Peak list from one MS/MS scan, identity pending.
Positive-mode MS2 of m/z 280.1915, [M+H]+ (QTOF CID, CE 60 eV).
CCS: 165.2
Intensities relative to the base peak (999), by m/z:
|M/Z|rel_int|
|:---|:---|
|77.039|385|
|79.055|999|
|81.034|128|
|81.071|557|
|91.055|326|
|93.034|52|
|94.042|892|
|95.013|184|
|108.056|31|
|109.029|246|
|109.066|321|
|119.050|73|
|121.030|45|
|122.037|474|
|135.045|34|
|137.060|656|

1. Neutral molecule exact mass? 279.1834
2. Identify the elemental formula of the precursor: C16H26NO3+
3. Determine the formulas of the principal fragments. 137.060 C8H9O2+; 94.042 C6H6O+; 79.055 C6H7+
4. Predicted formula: C16H25NO3
5. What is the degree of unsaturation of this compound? 5
6. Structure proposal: COCC1CCCN(C(=O)c2ccoc2C(C)C)CC1
